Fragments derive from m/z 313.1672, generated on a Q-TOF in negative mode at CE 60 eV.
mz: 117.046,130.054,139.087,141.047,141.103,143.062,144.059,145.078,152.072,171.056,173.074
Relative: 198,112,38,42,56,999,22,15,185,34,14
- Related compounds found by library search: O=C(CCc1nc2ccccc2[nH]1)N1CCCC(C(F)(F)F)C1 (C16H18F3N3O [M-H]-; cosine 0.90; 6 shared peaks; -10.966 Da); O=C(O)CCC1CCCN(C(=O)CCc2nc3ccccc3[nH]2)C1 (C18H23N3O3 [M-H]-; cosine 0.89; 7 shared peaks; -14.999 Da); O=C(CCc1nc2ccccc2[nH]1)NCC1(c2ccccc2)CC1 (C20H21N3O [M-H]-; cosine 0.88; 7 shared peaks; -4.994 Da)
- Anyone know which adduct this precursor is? [M-H]-
- Neutral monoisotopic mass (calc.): 314.1743
- Formula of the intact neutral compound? C17H22N4O2
- Unsaturation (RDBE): 9
- Functional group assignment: amide; benzene ring; piperidine; imidazole
- Elucidated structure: CNC(=O)C1CCCCN1C(=O)CCc1nc2ccccc2[nH]1
